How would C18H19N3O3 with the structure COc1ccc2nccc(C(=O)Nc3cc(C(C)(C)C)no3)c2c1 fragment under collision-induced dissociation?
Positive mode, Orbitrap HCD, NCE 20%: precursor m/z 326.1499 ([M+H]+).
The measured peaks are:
mzs = { 57.0698, 185.0710, 200.0706, 203.0815, 204.0656, 225.0661, 229.0611, 243.0764, 270.0875, 326.1499 };
intensities = { 0.32, 0.12, 0.15, 0.77, 0.13, 0.03, 0.05, 0.10, 0.12, 1.00 };
ion = ["C4H9+", "C11H9N2O+", "", "C11H11N2O2+", "", "", "", "", "C14H12N3O3+", "C18H20N3O3+"]
